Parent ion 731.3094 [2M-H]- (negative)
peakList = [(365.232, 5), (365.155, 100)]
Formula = C21H22N2O4
Instrument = Bruker timsTOF Pro 2
Collision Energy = 40 eV
Ccs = 262.1
